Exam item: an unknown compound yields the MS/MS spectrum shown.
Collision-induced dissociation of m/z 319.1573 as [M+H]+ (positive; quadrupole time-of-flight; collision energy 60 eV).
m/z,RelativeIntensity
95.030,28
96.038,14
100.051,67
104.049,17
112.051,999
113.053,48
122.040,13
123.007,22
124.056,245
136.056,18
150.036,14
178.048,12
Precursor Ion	C16H20FN4O2+
Fragments	124.056 C7H7FN+, 112.051 C4H6N3O+, 100.051 C3H6N3O+
Formula	C16H19FN4O2
Smiles	Cn1cnn(CC(=O)N(c2cccc(F)c2)C2CCCC2)c1=O
Name	N-cyclopentyl-N-(3-fluorophenyl)-2-(4-methyl-5-oxo-4,5-dihydro-1H-1,2,4-triazol-1-yl)acetamide
